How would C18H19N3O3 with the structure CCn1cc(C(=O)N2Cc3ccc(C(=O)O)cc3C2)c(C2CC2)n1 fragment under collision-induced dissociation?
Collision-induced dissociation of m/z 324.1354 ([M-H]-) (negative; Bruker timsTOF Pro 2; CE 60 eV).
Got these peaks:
89.0402,46
106.0534,11
107.0616,14
116.0501,100
118.0653,8
132.0565,8
133.0401,33
183.0570,8
197.0713,7
222.0663,16
236.0827,9
250.0983,25
